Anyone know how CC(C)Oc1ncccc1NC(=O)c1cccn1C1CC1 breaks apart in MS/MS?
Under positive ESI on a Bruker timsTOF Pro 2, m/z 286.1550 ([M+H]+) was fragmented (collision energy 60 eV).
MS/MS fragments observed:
106.065 100
94.028 9
92.047 3
91.028 5
80.049 8
79.054 70
78.033 14
77.038 57
